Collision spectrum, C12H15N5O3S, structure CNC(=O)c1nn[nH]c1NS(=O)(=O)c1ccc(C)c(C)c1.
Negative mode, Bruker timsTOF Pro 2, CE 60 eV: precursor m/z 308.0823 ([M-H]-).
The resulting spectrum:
strong (>30%): 169.0333 121.0660 105.0707 63.9620
medium (5-30%): 209.0389 184.0444 170.0721 145.0788 123.0304 120.0824 117.0727 79.9800
Ion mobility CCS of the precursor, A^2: 170.9
